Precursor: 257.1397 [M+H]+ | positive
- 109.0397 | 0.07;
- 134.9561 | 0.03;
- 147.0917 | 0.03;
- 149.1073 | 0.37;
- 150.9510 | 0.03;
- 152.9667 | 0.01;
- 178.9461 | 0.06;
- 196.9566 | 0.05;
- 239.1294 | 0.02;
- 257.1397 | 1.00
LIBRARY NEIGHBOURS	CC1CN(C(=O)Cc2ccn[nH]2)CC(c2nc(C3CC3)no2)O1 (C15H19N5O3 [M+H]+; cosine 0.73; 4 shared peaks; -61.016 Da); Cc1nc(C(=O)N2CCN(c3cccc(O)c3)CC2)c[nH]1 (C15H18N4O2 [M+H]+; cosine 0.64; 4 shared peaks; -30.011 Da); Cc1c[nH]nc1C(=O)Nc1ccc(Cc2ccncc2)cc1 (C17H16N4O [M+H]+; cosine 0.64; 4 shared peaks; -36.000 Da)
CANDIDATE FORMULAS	C14H16N4O (0.0 ppm), C6H18ClFN8 (-1.1 ppm), C14H24S2 (+1.9 ppm); 5 CHNOPSFCl formulas within 5 ppm
FORMULA	C14H16N4O
FRAGMENTS	149.1073 C9H13N2+, 109.0397 C5H5N2O+
SMILES	Cc1[nH]ncc1C(=O)N1CCCC1c1cccnc1
INSTRUMENT	Orbitrap ID-X
COLLISION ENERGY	NCE 20
